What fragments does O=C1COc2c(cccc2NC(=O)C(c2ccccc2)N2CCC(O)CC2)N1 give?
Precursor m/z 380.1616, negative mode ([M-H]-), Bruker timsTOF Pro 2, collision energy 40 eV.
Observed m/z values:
STRONG (above 30% of base peak): m/z 135.056 / 162.043
MEDIUM (5-30%): m/z 133.040 / 161.035 / 189.031 / 380.162
WEAK (below 5%): m/z 117.045 / 132.032 / 173.036 / 352.167
